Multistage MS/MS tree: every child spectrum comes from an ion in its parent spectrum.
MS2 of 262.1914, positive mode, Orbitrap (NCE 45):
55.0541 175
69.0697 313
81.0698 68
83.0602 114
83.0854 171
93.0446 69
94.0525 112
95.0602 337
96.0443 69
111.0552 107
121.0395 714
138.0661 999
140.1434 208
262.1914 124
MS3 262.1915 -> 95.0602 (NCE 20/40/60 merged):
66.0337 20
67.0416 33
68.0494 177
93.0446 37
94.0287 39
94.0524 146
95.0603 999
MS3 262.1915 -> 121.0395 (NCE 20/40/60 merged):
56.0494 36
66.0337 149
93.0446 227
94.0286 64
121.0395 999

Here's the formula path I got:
C15H24N3O+ -(C10H17NO)-> C5H7N2+
C15H24N3O+ -(C9H19N)-> C6H5N2O+
{"adduct": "[M+H]+", "formula": "C15H23N3O", "name": "N-(1-cyclohexylpropyl)-2-(pyrimidin-5-yl)acetamide", "smiles": "CCC(NC(=O)Cc1cncnc1)C1CCCCC1"}
